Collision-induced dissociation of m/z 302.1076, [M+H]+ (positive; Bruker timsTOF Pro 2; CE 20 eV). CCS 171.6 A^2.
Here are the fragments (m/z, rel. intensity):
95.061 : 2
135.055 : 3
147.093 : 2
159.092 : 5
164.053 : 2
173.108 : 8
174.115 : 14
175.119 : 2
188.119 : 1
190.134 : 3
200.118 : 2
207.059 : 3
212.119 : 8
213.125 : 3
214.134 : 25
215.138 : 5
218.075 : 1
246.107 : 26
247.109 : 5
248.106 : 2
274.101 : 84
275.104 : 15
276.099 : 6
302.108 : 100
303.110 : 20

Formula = C14H15N5OS
Smiles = n1nc(C(=O)N2C3C=C(c4ccnn4C)CC2CC3)cs1
